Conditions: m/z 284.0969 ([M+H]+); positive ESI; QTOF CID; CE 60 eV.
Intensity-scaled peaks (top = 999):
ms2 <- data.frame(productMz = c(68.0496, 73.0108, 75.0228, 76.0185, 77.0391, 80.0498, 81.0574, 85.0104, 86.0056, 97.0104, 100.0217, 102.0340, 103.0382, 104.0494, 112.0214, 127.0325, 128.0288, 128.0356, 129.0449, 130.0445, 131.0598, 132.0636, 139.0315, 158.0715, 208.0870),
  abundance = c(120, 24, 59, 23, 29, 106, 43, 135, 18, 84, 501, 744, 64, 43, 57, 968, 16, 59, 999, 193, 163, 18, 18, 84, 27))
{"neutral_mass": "283.0892", "precursor_ion": "C14H14N5S+", "fragments": "158.0715 C9H8N3+; 131.0598 C8H7N2+; 129.0449 C8H5N2+; 127.0325 C5H7N2S+; 112.0214 C5H6NS+", "diagnostic_ions": "77.0391 = phenyl", "formula": "C14H13N5S", "rdbe": "11", "groups": "benzene ring, thiazole", "smiles": "c1ccc2ncc(N3CCc4nc(N)sc4C3)nc2c1"}
